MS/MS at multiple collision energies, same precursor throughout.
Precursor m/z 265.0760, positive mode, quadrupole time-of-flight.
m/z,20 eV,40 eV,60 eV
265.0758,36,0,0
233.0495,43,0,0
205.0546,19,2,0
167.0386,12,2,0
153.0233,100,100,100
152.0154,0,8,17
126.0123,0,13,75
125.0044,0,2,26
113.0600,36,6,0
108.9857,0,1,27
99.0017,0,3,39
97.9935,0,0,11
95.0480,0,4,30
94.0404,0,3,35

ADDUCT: [M+H]+
FRAGMENTS: 233.0495 C10H9N4OS+, 205.0546 C9H9N4S+, 167.0386 C6H7N4S+, 153.0233 C5H5N4S+, 125.0044 C6H5OS+, 113.0600 C6H9O2+, 95.0480 C6H7O+
FORMULA: C11H12N4O2S
SMILES: COC(=O)C(Sc1nc2ncncc2[nH]1)C1CC1
